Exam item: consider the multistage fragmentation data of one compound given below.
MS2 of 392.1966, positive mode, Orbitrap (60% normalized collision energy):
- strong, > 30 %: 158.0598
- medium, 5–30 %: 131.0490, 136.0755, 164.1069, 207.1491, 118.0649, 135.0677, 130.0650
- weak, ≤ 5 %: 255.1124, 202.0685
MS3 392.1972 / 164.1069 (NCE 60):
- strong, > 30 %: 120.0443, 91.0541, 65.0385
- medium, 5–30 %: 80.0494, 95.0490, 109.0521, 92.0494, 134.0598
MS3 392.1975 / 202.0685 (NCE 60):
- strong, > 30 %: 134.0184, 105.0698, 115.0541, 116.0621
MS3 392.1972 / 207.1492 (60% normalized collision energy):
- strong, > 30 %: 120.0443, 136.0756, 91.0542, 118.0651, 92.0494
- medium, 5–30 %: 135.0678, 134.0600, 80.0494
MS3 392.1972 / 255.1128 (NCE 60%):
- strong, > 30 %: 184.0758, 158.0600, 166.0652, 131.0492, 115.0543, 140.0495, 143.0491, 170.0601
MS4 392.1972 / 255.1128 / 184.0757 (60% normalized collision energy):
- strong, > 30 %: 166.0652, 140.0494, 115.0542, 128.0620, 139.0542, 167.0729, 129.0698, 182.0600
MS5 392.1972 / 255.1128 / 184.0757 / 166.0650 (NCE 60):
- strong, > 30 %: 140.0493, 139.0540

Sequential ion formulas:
C23H26N3O3+, minus C13H12N2O2 gives C10H14NO+
C23H26N3O3+, minus C11H7NO2 gives C12H19N2O+
C23H26N3O3+, minus C8H11NO gives C15H15N2O2+, minus C3H5NO gives C12H10NO+, minus H2O gives C12H8N+
Q: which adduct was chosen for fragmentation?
[M+H]+
Identify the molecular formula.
C23H25N3O3
Structure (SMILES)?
CCOc1ccccc1N1CCN(C(=O)Cc2cc3ccccc3c(=O)[nH]2)CC1
